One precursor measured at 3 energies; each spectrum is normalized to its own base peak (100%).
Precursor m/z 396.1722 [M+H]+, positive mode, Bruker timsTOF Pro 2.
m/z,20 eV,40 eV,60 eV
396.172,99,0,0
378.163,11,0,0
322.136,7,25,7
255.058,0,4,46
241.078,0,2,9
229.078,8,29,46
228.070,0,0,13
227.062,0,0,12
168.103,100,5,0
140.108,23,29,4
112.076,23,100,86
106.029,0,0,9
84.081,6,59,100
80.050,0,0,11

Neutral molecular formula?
C22H22FN3O3
Any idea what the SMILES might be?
CCC(=O)N1CCCC(C(=O)Nc2ccc3nc(-c4ccc(F)cc4)oc3c2)C1
